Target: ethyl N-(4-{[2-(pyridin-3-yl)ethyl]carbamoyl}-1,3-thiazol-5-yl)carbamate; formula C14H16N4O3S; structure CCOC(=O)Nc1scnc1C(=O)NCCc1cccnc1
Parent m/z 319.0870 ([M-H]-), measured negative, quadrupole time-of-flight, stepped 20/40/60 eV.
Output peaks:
[
	93.010 -> I=6
	122.988 -> I=3
	124.981 -> I=39
	167.987 -> I=65
	273.045 -> I=100
	319.086 -> I=5
]
Ion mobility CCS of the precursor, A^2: 173.3
